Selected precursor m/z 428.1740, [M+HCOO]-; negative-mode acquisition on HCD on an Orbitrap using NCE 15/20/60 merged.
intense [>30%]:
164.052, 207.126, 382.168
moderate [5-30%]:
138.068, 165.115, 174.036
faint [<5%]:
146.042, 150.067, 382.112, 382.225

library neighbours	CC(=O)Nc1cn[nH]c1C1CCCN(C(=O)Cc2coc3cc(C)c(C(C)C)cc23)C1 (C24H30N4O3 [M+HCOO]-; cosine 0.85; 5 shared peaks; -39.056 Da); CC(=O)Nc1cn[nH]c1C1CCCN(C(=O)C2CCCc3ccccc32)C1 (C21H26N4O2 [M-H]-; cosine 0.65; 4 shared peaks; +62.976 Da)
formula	C20H22FN5O2
fragments	382.168 C20H21FN5O2-, 207.126 C10H15N4O-, 174.036 C10H5FNO-, 165.115 C8H13N4-, 138.068 C6H8N3O-
neutral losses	CH2O2 (formic acid from the adduct) to 382.168
smiles	[nH]1ncc(NC(C)=O)c1C1CCCN(C(=O)Cc2c[nH]c3cc(F)ccc23)C1
